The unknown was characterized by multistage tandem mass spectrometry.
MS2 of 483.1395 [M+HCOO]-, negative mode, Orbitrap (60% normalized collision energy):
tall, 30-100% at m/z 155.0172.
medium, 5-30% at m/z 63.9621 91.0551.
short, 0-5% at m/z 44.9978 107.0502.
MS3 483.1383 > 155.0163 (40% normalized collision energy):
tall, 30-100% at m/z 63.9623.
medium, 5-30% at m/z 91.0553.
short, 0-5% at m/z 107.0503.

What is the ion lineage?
C25H24FN2O5S- -(C18H17FN2O3)-> C7H7O2S-
Formula: C24H23FN2O3S
Smiles: Cc1ccc(S(=O)(=O)N2CCCc3cc(NC(=O)Cc4ccc(F)cc4)ccc32)cc1
